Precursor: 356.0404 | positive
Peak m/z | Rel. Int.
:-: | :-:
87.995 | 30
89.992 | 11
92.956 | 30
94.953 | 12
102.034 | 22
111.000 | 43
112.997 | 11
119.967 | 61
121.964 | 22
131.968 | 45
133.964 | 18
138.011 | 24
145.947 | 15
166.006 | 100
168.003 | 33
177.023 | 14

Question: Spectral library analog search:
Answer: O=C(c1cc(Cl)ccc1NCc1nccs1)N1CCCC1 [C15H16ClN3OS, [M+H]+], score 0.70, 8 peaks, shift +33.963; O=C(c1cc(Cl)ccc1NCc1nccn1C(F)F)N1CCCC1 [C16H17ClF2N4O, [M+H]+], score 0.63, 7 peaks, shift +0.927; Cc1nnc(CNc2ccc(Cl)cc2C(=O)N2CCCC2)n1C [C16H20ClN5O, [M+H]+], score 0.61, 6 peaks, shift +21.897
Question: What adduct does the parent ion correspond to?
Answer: [M+H]+
Question: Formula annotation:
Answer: C15H15Cl2N3OS
Question: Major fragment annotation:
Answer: 166.006 C8H5ClNO+; 131.968 C4H3ClNS+; 119.967 C3H3ClNS+
Question: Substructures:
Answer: amide; aniline nitrogen; benzene ring; pyrrolidine; thiazole; aryl chloride
Question: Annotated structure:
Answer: O=C(c1cc(Cl)ccc1NCc1ncc(Cl)s1)N1CCCC1
Question: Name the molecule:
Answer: 4-chloro-N-[(5-chloro-1,3-thiazol-2-yl)methyl]-2-(pyrrolidine-1-carbonyl)aniline
Question: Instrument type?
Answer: Bruker timsTOF Pro 2
Question: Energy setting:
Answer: 60 eV
Question: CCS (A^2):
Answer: 178.7
